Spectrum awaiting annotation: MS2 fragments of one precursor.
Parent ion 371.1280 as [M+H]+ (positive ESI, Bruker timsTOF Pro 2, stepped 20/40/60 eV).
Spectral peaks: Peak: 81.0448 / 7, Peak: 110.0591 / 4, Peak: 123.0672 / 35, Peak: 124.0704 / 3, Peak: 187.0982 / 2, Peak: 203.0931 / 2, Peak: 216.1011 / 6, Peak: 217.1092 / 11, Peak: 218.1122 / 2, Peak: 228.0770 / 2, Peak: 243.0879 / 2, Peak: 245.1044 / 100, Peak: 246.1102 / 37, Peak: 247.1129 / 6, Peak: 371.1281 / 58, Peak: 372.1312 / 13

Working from [M+H]+: M = 371.1280 - 1.0073 = 370.1207 Da.
Elemental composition C19H19ClN4O2 (+2.9 ppm, RDBE 12), picked from 116 formulas within 10 ppm.
Assign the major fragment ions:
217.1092 C11H13N4O+, loss of C8H7ClO
123.0672 C5H7N4+, loss of C14H13ClO2
Each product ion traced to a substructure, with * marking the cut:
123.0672 *Cc1cnc(N)nc1N
Final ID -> COc1cc(Cc2cnc(N)nc2N)ccc1OCc1ccc(Cl)cc1 | C19H19ClN4O2
